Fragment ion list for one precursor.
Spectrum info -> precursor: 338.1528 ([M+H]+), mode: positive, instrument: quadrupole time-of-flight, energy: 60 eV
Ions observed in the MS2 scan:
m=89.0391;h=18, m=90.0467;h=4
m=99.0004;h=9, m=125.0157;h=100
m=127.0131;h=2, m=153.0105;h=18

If [M+H]+ is correct, the neutral compound is 338.1528 - 1.0073 = 337.1455 Da.
Mass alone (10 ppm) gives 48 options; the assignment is C18H24ClNO3, error +3.1 ppm, RDBE 7.
Major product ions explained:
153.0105 C8H6ClO+, loss of C10H19NO2
125.0157 C7H6Cl+, loss of C11H19NO3; chlorobenzyl
90.0467 C7H6+, loss of C11H19ClNO3
89.0391 C7H5+, loss of C11H20ClNO3
Our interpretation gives 7-(3-chloro-2-methylbenzoyl)-3-ethoxy-7-azaspiro[3.5]nonan-1-ol (C18H24ClNO3): CCOC1CC(O)C12CCN(C(=O)c1cccc(Cl)c1C)CC2
